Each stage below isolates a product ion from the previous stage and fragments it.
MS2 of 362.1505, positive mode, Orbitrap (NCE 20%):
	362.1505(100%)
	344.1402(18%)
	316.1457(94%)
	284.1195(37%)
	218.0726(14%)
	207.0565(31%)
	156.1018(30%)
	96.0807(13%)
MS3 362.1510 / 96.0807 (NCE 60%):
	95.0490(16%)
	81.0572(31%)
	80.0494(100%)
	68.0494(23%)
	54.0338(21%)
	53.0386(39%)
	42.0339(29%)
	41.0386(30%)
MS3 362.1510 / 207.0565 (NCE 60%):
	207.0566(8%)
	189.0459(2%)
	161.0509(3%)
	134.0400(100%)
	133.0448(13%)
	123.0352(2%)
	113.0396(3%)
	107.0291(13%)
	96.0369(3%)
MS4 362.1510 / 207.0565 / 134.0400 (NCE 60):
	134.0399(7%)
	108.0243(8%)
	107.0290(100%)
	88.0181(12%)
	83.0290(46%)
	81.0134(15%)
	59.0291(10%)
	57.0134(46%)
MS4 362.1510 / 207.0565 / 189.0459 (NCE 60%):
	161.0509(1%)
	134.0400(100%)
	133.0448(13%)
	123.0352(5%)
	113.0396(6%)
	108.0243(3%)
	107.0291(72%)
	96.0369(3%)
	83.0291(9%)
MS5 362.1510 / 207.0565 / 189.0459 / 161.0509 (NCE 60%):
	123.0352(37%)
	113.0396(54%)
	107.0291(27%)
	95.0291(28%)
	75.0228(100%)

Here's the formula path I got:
C18H21FN3O4+, minus C12H11FN2O4 gives C6H10N+
Question: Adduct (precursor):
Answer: [M+H]+
Question: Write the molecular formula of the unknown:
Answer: C18H20FN3O4
Question: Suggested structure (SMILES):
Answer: COCC1(C(=O)O)CCN(C(=O)c2cc(-c3ccc(F)cc3)n[nH]2)CC1
